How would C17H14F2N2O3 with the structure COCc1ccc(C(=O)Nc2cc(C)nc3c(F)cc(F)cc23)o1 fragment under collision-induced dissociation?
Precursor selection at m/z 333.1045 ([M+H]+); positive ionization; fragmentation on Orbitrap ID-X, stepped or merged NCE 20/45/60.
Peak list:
strong (>30%): 111.0441 [C6H7O2+] 139.0391 [C7H7O3+] 196.0571 333.1047 [C17H15F2N2O3+]
medium (5-30%): 53.0386 [C4H5+] 55.0542 [C4H7+] 83.0491 [C5H7O+]
weak (<5%): 68.0256 [C4H4O+] 138.0552 [C7H8NO2+] 221.0525 [C11H7F2N2O+] 273.0837 [C15H11F2N2O+] 301.0787 [C16H11F2N2O2+]
